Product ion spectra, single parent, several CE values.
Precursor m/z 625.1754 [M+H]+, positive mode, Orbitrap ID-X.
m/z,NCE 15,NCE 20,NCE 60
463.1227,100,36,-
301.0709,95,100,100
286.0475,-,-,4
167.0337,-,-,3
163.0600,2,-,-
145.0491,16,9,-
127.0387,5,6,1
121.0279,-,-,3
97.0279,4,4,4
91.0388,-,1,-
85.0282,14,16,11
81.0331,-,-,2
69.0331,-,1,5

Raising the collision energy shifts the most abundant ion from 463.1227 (C22H23O11+) to 301.0709 (C16H13O6+).
- Assign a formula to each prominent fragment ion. 463.1227 C22H23O11+; 301.0709 C16H13O6+; 145.0491 C6H9O4+; 85.0282 C4H5O2+
- Deduce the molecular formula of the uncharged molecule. C28H32O16
- Classification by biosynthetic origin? Shikimates and Phenylpropanoids > Flavonoids > Flavonols
- Suggested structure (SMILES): COc1cc(O)c2c(=O)c(OC3OC(CO)C(O)C(O)C3O)c(-c3ccc(OC4OC(CO)C(O)C(O)C4O)cc3)oc2c1
- Title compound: Complanatuside
